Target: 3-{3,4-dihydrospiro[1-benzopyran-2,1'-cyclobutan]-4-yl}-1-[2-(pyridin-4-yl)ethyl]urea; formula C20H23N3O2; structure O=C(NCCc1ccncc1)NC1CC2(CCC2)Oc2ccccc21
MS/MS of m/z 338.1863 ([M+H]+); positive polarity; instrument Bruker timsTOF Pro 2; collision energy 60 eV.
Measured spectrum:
High at m/z 106.0653.
Mid at m/z 77.0386,78.0348,131.0499.
Low at m/z 79.0544,91.0542,107.0491.
CCS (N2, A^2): 176.0
